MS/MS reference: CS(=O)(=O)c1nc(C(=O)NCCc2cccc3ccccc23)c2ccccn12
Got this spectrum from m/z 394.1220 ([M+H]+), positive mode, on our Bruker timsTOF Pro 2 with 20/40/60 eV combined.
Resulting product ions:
MAJOR (>30%) at m/z 223.018.
MODERATE (5-30%) at m/z 144.033 [C8H4N2O+] 145.040 [C8H5N2O+] 155.087 [C12H11+] 394.123 [C21H20N3O3S+].
MINOR (<5%) at m/z 104.037 116.038 [C7H4N2+] 117.045 [C7H5N2+].
